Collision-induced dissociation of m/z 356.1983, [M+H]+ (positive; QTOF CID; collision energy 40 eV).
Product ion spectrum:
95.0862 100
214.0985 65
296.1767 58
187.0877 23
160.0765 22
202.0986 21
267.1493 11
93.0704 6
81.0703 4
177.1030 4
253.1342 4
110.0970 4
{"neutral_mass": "355.1896", "precursor_ion": "C20H26N3O3+", "fragments": "296.1767 C18H22N3O+, 214.0985 C12H12N3O+, 187.0877 C11H11N2O+, 160.0765 C10H10NO+, 95.0862 C7H11+", "formula": "C20H25N3O3", "rdbe": "10", "groups": "lactam, methoxy, benzene ring", "smiles": "c1cc(-c2noc(C3(CCOC)CCCC3)n2)cc(N2CCCC2=O)c1"}
